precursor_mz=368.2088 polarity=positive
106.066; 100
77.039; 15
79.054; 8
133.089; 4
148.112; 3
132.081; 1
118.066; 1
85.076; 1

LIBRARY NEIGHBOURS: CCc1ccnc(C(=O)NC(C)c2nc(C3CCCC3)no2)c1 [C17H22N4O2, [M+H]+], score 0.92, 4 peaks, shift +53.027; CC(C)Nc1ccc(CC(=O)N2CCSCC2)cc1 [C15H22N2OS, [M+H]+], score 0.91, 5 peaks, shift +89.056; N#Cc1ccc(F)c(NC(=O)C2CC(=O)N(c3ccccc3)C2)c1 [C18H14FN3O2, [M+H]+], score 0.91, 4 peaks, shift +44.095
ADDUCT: [M+H]+
NEUTRAL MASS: 367.2008
FORMULA: C20H25N5O2
FRAGMENTS: 106.066 C7H8N+; 79.054 C6H7+; 77.039 C6H5+
DIAGNOSTIC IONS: 77.039 = phenyl
SMILES: Cc1nc(C#N)c(N2CCN(C(=O)CN(c3ccccc3)C(C)C)CC2)o1
INSTRUMENT: Bruker timsTOF Pro 2
COLLISION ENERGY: 60 eV
CCS: 186.3
